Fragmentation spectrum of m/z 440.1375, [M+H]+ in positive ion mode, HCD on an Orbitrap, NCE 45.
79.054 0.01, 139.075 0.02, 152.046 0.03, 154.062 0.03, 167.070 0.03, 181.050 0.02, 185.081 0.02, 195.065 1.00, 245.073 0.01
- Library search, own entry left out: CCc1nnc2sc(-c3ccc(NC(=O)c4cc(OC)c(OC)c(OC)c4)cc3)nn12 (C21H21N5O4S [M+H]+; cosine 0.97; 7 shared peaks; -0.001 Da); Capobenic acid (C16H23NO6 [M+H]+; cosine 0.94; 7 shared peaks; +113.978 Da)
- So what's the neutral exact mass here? 439.1314
- Candidate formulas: C19H23FN3O6P (-1.4 ppm), C21H21N5O4S (-2.7 ppm), C16H19ClFN9O3 (+4.3 ppm); 112 CHNOPSFCl formulas within 5 ppm
- What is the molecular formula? C21H21N5O4S
- Best-matching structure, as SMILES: COc1cc(C(=O)Nc2ccc(-c3nn4c(C)nnc4s3)cc2C)cc(OC)c1OC
